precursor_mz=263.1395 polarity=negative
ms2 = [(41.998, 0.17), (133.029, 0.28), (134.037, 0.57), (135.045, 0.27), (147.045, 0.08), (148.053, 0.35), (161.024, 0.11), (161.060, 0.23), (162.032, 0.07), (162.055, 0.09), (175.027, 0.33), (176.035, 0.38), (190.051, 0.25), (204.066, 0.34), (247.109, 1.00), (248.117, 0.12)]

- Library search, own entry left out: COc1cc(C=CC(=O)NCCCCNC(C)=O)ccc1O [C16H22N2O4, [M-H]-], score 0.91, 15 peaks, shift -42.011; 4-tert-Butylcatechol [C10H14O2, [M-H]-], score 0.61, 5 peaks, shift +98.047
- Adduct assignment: [M-H]-
- Formulas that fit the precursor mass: C9H21ClN6O (+0.9 ppm), C12H22F2N2S (-1.5 ppm), C8H21N6O2P (+1.6 ppm), C14H20N2O3 (-2.3 ppm), C14H23ClF2 (+4.3 ppm); 7 CHNOPSFCl formulas within 5 ppm
- What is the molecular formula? C14H20N2O3
- Main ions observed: 247.109 C13H15N2O3-; 204.066 C11H10NO3-; 176.035 C9H6NO3-; 175.027 C9H5NO3-; 148.053 C9H8O2-; 135.045 C8H7O2-; 134.037 C8H6O2-; 133.029 C8H5O2-
- What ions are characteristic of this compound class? 41.998 = cyanate
- Contained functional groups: amide, phenol, methoxy, primary amine, benzene ring
- Structural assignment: COc1cc(C=CC(=O)NCCCCN)ccc1O
- Name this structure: Feruloylputrescine
- Instrument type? Orbitrap ID-X
- Energy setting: NCE 60%
